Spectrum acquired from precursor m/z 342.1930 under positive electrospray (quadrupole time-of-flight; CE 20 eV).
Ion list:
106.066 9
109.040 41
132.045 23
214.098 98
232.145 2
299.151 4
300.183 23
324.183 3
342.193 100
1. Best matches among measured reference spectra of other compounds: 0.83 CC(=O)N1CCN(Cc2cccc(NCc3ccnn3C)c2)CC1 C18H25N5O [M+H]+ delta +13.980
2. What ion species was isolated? [M+H]+
3. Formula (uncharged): C18H23N5O2
4. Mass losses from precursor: C2H2O (ketene) to 300.183
5. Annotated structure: CC(=O)N1CCN(Cc2cccc(NC(=O)c3cnn(C)c3)c2)CC1
